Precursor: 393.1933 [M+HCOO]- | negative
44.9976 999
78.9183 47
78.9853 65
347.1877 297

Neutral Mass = 348.1950
Candidate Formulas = C21H24N4O (+0.2 ppm), C20H28O5 (+4.1 ppm), C18H30F2O2S (+4.7 ppm); 17 CHNOPSFCl formulas within 5 ppm
Formula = C21H24N4O
Precursor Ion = C22H25N4O3-
Fragments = 347.1877 C21H23N4O-
Smiles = Cc1nc2c([nH]1)CC(C(=O)N1CCC(C#N)(c3ccccc3)CC1)CC2
Instrument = Orbitrap ID-X
Collision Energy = NCE 20%
